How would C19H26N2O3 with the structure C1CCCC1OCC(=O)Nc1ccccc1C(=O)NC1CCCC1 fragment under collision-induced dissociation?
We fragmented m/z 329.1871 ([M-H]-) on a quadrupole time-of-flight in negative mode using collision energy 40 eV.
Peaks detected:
above 30% of base peak:
92.051 [C6H6N-],203.119 [C12H15N2O-]
5-30%:
173.035 [C9H5N2O2-]
below 5%:
150.057 [C8H8NO2-]
CCS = 184.7
